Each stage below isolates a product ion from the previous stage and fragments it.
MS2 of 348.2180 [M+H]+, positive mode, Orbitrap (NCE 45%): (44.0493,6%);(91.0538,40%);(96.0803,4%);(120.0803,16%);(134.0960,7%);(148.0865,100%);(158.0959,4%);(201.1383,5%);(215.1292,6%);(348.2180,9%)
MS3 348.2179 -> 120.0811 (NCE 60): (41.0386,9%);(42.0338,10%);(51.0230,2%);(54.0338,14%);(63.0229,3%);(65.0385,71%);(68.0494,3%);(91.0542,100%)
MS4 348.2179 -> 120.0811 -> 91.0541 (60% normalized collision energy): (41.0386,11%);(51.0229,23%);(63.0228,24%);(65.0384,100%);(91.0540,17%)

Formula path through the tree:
C21H26N5+ -(C13H16N4)-> C8H10N+ -(CH3N)-> C7H7+
- Which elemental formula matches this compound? C21H25N5
- In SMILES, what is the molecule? Cc1cc(N2CC3CN(Cc4ccccc4)CC3C2)n2nc(C)cc2n1
